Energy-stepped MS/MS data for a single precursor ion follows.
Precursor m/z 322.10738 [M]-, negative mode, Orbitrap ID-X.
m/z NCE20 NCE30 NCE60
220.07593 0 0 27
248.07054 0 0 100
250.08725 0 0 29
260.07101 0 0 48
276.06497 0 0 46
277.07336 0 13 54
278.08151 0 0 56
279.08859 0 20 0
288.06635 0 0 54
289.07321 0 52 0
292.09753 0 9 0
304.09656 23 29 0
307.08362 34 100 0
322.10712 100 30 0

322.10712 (C19H16NO4-) dominates at low energy and 248.07054 (C16H10NO2-) at high energy.
Question: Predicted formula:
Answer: C19H16NO4+
Question: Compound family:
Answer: Alkaloids and derivatives > Protoberberine alkaloids and derivatives
Question: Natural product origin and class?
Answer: Alkaloids > Tyrosine alkaloids
Question: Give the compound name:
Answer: Groenlandicine
Question: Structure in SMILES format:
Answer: COc1cc2c(cc1O)CC[n+]1cc3c4c(ccc3cc1-2)OCO4
